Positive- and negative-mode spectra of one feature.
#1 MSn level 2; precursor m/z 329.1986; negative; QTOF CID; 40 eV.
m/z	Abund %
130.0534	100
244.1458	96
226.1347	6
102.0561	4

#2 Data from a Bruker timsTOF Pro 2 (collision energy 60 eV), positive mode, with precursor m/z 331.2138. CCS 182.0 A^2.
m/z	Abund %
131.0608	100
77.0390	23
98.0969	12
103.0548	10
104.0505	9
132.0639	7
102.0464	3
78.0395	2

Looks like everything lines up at 330.2059 from 329.1986 as [M-H]-, 330.2065 from 331.2138 as [M+H]+ neutral.
- Neutral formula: C18H26N4O2
- Annotate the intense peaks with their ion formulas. from the [M+H]+ precursor, 131.0608 C8H7N2+; 98.0969 C6H12N+; 77.0390 C6H5+
- Annotated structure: c12ccc(CN3CCCCC3COC(=O)NCCC)cc1[nH]nc2
